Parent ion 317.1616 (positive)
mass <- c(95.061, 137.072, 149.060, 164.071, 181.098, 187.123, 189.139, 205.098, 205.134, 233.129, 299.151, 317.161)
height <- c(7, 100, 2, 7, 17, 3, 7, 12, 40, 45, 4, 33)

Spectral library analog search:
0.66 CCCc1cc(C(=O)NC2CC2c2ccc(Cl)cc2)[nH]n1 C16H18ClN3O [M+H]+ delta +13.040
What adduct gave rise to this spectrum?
[M+H]+
Identify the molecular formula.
C16H20N4O3
How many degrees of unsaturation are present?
9
Structure, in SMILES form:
Cc1nc(C2(NC(=O)c3noc4c3CCCCC4)CCC2)no1
Identified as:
N-[1-(5-methyl-1,2,4-oxadiazol-3-yl)cyclobutyl]-4H,5H,6H,7H,8H-cyclohepta[d][1,2]oxazole-3-carboxamide
Which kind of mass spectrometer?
Bruker timsTOF Pro 2
Which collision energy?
20 eV
CCS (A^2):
177.3
